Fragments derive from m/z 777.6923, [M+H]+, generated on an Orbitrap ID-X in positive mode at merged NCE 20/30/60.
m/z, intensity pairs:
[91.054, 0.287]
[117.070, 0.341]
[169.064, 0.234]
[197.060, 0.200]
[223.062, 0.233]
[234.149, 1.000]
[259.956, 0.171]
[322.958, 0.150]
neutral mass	776.6867
formula	C15H11I4NO4
precursor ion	C15H12I4NO4+
fragments	259.956 C8H7INO+; 91.054 C7H7+
class	Amino acids, peptides, and analogues
smiles	NC(Cc1cc(I)c(Oc2cc(I)c(O)c(I)c2)c(I)c1)C(=O)O
name	L-thyroxine
reported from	Homo sapiens
